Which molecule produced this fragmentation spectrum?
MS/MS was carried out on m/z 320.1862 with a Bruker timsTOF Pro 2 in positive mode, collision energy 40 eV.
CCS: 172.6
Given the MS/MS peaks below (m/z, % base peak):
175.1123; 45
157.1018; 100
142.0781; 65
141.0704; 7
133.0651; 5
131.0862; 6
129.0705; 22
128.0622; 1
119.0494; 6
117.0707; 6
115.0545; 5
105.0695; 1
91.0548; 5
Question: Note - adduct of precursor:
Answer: [M+H]+
Question: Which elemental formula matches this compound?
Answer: C18H25NO4
Question: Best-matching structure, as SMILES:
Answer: CC(C)(C)Cc1ccccc1C(=O)N1CCOC(C)(C(=O)O)C1
